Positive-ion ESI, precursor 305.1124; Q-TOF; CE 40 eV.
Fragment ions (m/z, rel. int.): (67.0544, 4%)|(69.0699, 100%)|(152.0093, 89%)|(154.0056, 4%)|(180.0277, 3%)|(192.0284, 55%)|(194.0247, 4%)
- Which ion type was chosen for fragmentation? [M+H]+
- Formula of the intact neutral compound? C16H17FN2OS
- Structure, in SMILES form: CC1(C(=O)NCc2nc(-c3ccccc3F)cs2)CCC1
